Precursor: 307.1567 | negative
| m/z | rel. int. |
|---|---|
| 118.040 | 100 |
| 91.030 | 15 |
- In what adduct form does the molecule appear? [M-H]-
- Write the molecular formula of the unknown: C18H20N4O
- Structure, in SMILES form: c1(C(C)(C)NC(=O)c2ccc3nncn3c2)ccc(CC)cc1
- Which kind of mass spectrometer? Bruker timsTOF Pro 2
- Which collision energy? 40 eV
- Collision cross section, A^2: 183.4
